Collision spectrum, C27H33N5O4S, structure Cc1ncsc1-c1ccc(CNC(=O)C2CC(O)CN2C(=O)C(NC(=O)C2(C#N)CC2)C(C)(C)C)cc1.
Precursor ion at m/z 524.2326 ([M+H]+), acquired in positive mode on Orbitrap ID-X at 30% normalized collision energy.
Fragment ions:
188.0529; 100 = C11H10NS+
318.1272; 91 = C16H20N3O2S+
86.0600; 56 = C4H8NO+
179.1180; 18 = C10H15N2O+
205.0796; 12 = C11H13N2S+
